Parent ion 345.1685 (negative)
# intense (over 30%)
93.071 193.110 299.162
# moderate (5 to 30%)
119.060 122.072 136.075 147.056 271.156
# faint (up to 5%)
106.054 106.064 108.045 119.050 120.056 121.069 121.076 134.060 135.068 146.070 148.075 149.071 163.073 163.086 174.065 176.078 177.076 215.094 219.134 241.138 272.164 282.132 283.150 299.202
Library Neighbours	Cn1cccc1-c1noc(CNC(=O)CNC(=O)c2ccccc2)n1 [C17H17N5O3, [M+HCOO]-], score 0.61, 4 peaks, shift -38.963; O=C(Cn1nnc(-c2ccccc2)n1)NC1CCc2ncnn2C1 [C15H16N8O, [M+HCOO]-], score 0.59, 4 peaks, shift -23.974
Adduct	[M+HCOO]-
Formula	C15H20N6O
Fragments	299.162 C15H19N6O-, 193.110 C9H13N4O-, 147.056 C8H7N2O-, 122.072 C6H8N3-, 93.071 C7H9-
Smiles	C#CCCC1(CCC(=O)NCc2nnc3n2CCCC3)N=N1
Instrument	Bruker timsTOF Pro 2
Collision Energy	stepped 20/40/60 eV
Ccs	182.6
